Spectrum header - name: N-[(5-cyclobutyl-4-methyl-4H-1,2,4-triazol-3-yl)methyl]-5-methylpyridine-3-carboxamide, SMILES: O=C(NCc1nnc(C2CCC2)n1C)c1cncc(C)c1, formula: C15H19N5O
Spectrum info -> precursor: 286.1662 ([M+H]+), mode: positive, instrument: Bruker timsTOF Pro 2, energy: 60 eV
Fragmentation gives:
65.039|17 68.050|18 69.045|2 92.050|100(C6H6N+) 94.065|5(C6H8N+) 110.072|29(C5H8N3+) 120.045|23(C7H6NO+) 121.077|3(C7H9N2+) 122.072|29(C6H8N3+) 149.072|7(C8H9N2O+)
Ion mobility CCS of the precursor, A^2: 174.4
